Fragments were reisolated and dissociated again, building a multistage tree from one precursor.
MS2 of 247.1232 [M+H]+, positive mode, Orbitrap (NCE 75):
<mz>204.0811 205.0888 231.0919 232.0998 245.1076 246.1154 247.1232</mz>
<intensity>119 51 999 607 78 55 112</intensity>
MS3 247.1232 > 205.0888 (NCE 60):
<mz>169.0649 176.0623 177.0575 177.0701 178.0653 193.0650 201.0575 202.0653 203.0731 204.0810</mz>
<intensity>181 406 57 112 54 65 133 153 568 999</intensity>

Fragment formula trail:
C17H15N2+ -(C2H4N)-> C15H11N+
{"formula": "C17H14N2", "np_class": "Alkaloids > Tryptophan alkaloids > Carboline alkaloids", "name": "ellipticine", "smiles": "Cc1c2ccncc2c(C)c2c1[nH]c1ccccc12"}
